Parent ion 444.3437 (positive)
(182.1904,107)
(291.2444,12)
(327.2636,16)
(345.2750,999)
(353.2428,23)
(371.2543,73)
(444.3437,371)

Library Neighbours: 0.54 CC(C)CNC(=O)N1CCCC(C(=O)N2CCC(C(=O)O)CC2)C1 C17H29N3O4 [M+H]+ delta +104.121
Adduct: [M+H]+
Candidate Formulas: C19H41F4N7 (+1.1 ppm), C23H45N3O5 (+1.1 ppm), C24H41N7O (-1.9 ppm), C26H50ClNS (+2.6 ppm), C16H42FN9O4 (+4.6 ppm); 10 CHNOPSFCl formulas within 5 ppm
Formula: C23H45N3O5
Groups: alcohol, tertiary amine, urea, piperidine
Smiles: CC(C)(C)NC(=O)N(CCCCCCN1CC(O)C(O)C(O)C1CO)C1CCCCC1
Instrument: Orbitrap ID-X
Collision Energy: NCE 20
